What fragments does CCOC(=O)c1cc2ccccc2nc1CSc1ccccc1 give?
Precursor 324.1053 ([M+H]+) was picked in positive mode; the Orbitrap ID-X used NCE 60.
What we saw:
119.0727:3 130.0650:10[C9H8N+] 143.0727:100[C10H9N+] 158.0598:34[C10H8NO+] 169.0520:2[C11H7NO+] 175.0628:4 186.0547:46[C11H8NO2+] 217.0885:7 245.0832:14 249.0604:3[C16H11NS+]
